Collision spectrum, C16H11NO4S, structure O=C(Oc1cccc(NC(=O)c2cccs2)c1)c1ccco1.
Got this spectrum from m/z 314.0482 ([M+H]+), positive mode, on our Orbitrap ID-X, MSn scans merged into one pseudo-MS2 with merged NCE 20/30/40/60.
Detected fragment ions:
<pre>
85.0105 0.07
95.0125 1.00
110.9897 0.11
230.0448 0.11
314.0482 0.33
</pre>
